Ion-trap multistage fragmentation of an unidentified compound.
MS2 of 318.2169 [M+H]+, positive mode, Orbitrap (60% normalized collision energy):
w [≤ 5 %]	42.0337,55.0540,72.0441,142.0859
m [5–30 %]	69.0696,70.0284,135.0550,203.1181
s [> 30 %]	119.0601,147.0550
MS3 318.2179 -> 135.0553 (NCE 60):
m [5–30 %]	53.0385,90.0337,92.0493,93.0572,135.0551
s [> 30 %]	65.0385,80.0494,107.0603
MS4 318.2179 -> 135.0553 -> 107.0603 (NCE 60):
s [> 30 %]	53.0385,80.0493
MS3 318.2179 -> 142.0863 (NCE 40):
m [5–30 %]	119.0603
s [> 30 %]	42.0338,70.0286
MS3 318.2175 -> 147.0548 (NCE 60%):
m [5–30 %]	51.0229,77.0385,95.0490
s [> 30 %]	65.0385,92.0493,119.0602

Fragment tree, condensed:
C18H28N3O2+ -(C11H21NO)-> C7H7N2O+ -(CO)-> C6H7N2+
C18H28N3O2+ -(C11H16N2)-> C7H12NO2+
C18H28N3O2+ -(C10H21NO)-> C8H7N2O+
Formula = C18H27N3O2
Smiles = CC1COCCN(C(=O)Nc2ccccc2N2CCCCC2)C1
